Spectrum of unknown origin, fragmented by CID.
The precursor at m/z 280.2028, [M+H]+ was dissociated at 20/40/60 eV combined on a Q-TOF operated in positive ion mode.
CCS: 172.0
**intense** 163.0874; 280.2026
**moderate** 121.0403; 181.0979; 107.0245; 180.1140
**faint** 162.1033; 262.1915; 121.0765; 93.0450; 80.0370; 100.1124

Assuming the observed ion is [M+H]+, M is 280.2028 - 1.0073 = 279.1955 Da.
9 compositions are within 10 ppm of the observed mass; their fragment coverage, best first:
C15H25N3O2 +3.0 ppm, 97%
C10H26ClN7 +6.1 ppm, 78%
C8H22FN9O +8.6 ppm, 74%
Formula C15H25N3O2 matches the most product ion signal (+3.0 ppm, 5 rings plus double bonds).
Breaking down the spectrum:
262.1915 C15H24N3O+, loss of water (H2O)
180.1140 C9H14N3O+, loss of C6H12O
163.0874 C9H11N2O+, loss of C6H15NO
162.1033 C9H12N3+, loss of C6H14O2
121.0765 C7H9N2+, loss of C8H17NO2
121.0403 C6H5N2O+, loss of C9H21NO
107.0245 C5H3N2O+, loss of C10H23NO
Likely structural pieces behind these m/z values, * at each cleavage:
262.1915 *CCC(NC(=O)c1cn2c(n1)CCC(C)C2)C(C)C
180.1140 *NC(=O)c1cn2c(n1)CCC(C)C2
163.0874 *C(=O)c1cn2c(n1)CCC(C)C2
121.0765 *c1cn2c(n1)CCC(*)C2
Formula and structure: C15H25N3O2; CC1CCc2nc(C(=O)NC(CCO)C(C)C)cn2C1
